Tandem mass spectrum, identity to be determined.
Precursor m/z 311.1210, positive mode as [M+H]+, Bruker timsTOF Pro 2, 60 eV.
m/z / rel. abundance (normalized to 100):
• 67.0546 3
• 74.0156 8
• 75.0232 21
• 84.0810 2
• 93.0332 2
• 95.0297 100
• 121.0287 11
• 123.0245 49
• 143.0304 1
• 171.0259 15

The [M+H]+ assignment implies a neutral mass of 311.1210 - 1.0073 = 310.1137 Da.
formula_candidates=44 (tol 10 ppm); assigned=C15H16F2N2O3; error=+2.7 ppm; rdbe=8
Given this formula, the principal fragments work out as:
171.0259 C8H5F2O2+, loss of C7H12N2O
123.0245 C7H4FO+, loss of C8H13FN2O2
121.0287 C7H5O2+, loss of C8H12F2N2O
95.0297 C6H4F+, loss of C9H13FN2O3
75.0232 C6H3+, loss of C9H14F2N2O3
74.0156 C6H2+, loss of C9H15F2N2O3
Possible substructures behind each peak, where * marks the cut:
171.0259 *C(=O)c1ccccc1OC(F)F
121.0287 *Oc1ccccc1C(*)=O
75.0232 *c1ccccc1*
74.0156 *c1ccccc1*
The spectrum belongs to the C15H16F2N2O3 compound O=C(NCC(=O)N1CC2(CC2)C1)c1ccccc1OC(F)F.
